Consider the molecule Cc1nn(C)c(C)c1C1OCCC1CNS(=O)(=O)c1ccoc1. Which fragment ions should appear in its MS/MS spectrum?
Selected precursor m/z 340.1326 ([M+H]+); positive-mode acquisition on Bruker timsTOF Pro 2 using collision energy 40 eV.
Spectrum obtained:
strong (>30%): 130.9807
medium (5-30%): 83.0504 111.0925 160.0071 181.1342
weak (<5%): 163.1241
